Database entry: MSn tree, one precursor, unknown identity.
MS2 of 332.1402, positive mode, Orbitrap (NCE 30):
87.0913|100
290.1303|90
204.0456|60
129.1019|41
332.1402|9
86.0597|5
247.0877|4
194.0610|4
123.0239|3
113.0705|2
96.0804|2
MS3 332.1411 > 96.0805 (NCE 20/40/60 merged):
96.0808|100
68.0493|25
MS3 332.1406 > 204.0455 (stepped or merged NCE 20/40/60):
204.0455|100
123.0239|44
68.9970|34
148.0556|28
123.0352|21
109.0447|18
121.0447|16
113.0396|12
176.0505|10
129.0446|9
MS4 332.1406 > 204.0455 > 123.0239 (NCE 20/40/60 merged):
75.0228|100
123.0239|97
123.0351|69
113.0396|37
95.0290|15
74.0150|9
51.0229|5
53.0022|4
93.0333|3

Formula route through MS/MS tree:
C17H19FN3O3+ -(C11H9FN2O3)-> C6H10N+
C17H19FN3O3+ -(C6H12N2O)-> C11H7FNO2+
1. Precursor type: [M+H]+
2. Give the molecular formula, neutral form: C17H18FN3O3
3. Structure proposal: CC(=O)N1CCN(C(=O)Cc2cc(-c3ccc(F)cc3)on2)CC1
